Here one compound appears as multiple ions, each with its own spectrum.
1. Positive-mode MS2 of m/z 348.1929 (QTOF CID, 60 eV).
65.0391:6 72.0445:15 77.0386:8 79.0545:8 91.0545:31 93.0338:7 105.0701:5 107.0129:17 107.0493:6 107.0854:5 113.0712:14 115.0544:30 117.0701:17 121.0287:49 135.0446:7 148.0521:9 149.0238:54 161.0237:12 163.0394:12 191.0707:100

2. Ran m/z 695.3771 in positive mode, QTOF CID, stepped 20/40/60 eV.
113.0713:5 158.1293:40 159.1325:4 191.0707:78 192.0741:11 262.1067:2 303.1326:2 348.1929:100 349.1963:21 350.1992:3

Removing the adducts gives 347.1856 from 348.1929 as [M+H]+; 347.1849 from 695.3771 as [2M+H]+.
Formula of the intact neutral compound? C18H25N3O4. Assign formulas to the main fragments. from the [2M+H]+ precursor, 348.1929 C18H26N3O4+, 191.0707 C11H11O3+, 158.1293 C7H16N3O+, 113.0713 C5H9N2O+. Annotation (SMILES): CN(C)C(=O)N1CCN(C(=O)c2ccc3c(c2O)OC(C)(C)C3)CC1.
